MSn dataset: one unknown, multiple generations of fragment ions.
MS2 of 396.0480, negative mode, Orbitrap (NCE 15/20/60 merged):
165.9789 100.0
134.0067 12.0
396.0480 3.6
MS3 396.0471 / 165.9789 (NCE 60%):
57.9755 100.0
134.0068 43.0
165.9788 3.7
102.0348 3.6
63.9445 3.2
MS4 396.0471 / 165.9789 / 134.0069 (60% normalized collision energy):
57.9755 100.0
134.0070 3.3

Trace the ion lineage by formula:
C19H14N3O3S2-, minus C12H10N2O3 gives C7H4NS2-, minus S gives C7H4NS-
{"adduct": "[M-H]-", "formula": "C19H15N3O3S2", "class": "Hydroxycinnamic acids and derivatives", "name": "Tyrphostin AG 825", "smiles": "COc1cc(C=C(C#N)C(N)=O)cc(CSc2nc3ccccc3s2)c1O"}
